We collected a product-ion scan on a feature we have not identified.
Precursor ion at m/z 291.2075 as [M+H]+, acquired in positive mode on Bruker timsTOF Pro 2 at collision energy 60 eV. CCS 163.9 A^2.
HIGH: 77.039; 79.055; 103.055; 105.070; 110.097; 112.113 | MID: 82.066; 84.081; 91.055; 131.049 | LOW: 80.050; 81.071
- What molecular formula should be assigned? C17H26N2O2
- Tentative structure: COCc1cccc(CC(=O)NCCC2CCCNC2)c1
